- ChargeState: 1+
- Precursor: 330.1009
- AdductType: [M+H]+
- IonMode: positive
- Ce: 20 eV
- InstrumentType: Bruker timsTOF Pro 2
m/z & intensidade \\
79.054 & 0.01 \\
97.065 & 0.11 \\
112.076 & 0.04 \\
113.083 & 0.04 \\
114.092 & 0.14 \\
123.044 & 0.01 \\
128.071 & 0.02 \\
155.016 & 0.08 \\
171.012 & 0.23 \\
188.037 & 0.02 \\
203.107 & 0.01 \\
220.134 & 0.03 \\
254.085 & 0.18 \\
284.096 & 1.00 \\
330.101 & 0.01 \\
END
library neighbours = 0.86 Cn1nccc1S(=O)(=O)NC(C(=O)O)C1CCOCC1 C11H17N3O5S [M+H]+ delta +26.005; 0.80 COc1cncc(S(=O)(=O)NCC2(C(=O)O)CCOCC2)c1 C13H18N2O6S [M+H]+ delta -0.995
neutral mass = 329.0933
formula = C14H19NO6S
fragments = 284.096 C13H18NO4S+, 254.085 C12H16NO3S+, 171.012 C7H7O3S+, 155.016 C7H7O2S+, 114.092 C6H12NO+, 113.083 C6H11NO+, 112.076 C6H10NO+, 97.065 C6H9O+
neutral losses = CH2O2 (formic acid (or H2O + CO)) to 284.096
smiles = COc1ccccc1S(=O)(=O)NC(C(=O)O)C1CCOCC1
name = 2-(2-methoxybenzenesulfonamido)-2-(oxan-4-yl)acetic acid
